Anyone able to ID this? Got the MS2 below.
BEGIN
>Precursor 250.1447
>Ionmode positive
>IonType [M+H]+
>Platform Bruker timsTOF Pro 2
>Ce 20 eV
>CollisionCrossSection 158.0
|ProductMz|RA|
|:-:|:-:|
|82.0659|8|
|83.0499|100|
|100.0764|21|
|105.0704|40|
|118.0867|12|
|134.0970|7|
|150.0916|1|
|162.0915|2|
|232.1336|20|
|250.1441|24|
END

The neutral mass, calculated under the [M+H]+ assumption, is 250.1447 - 1.0073 = 249.1374 Da.
For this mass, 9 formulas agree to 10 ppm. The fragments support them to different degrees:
C14H19NO3 +3.7 ppm, 100%
C8H20N5O2P +7.9 ppm, 81%
C7H16FN7O2 +9.9 ppm, 100%
Candidate C14H19NO3 preferred (+3.7 ppm, RDBE 6); candidates such as C7H16FN7O2 achieve the same coverage only with more heteroatom kinds.
Subformula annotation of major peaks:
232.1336 C14H18NO2+, loss of water (H2O)
134.0970 C9H12N+, loss of C5H8O3
118.0867 C5H12NO2+, loss of C9H8O
105.0704 C8H9+, loss of C6H11NO3
100.0764 C5H10NO+, loss of C9H10O2
83.0499 C5H7O+, loss of C9H13NO2
82.0659 C5H8N+, loss of C9H12O3
The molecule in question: N-[(3-hydroxyoxolan-3-yl)methyl]-2-(3-methylphenyl)acetamide (C14H19NO3), SMILES Cc1cccc(CC(=O)NCC2(O)CCOC2)c1.
